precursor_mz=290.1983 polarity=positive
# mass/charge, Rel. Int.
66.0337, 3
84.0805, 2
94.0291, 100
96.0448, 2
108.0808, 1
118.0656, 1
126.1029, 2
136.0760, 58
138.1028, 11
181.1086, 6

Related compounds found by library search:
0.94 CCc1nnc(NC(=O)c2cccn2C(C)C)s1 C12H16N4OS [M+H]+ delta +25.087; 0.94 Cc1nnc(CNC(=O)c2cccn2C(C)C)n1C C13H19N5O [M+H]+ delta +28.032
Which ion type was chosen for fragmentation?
[M+H]+
Candidate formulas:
C12H24FN5O2 (-1.3 ppm), C15H23N5O (+2.6 ppm), C13H28N3O2P (-3.1 ppm), C15H31NS2 (+4.3 ppm), C12H27N5OS (-9.0 ppm); 8 CHNOPSFCl formulas within 10 ppm
Which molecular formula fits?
C15H23N5O
Parent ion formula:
C15H24N5O+
Can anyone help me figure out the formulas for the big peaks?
181.1086 C8H13N4O+, 138.1028 C7H12N3+, 136.0760 C8H10NO+, 94.0291 C5H4NO+, 66.0337 C4H4N+
Structure, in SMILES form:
CC(C)n1cccc1C(=O)NCc1nnc(C(C)C)n1C
MS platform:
Bruker timsTOF Pro 2
CE:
40 eV
Collision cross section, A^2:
176.4
